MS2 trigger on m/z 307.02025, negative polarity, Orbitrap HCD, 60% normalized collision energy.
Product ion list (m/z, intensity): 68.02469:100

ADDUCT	[M-H]-
FORMULA	C12H13BrN4O
SMILES	CC(CC(=O)Nc1ccc(Br)cc1)n1cncn1
